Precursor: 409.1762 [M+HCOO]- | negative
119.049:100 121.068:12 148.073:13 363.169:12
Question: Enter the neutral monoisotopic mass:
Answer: 364.1787
Question: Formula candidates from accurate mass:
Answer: C10H24F4N8S (-0.2 ppm), C22H24N2O3 (-1.9 ppm), C22H27ClF2 (+2.9 ppm), C12H25ClF4N6 (+4.0 ppm), C23H22F2N2 (+7.9 ppm); 59 CHNOPSFCl formulas within 10 ppm
Question: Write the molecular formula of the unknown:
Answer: C22H24N2O3
Question: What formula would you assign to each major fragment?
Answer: 363.169 C22H23N2O3-; 119.049 C8H7O-
Question: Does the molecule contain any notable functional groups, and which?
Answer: amide; lactam; phenol; benzene ring
Question: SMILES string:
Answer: c12cc(O)ccc1CN(C(=O)C1CCC(=O)N1Cc1ccc(C)cc1)CC2
Question: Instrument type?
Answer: Bruker timsTOF Pro 2
Question: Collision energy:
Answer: 60 eV
Question: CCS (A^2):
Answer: 196.7
